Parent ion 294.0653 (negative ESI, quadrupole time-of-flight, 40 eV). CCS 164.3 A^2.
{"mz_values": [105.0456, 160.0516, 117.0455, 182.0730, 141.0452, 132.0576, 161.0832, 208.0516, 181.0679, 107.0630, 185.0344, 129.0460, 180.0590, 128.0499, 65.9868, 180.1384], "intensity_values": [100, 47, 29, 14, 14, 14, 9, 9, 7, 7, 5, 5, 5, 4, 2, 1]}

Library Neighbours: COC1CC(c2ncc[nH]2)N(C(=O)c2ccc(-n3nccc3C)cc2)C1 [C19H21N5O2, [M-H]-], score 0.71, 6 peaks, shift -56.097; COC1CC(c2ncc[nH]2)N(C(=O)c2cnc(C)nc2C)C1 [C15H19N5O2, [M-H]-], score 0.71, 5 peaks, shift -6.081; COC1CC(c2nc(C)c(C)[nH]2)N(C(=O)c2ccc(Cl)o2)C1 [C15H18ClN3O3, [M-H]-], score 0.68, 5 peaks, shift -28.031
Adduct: [M-H]-
Formula: C13H14ClN3O3
Precursor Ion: C13H13ClN3O3-
Groups: amide, methoxy, pyrrolidine, furan, imidazole, aryl chloride
Smiles: C1C(OC)CN(C(=O)c2ccoc2Cl)C1c1ncc[nH]1
Name: 2-[(4R)-1-(2-chlorofuran-3-carbonyl)-4-methoxypyrrolidin-2-yl]-1H-imidazole
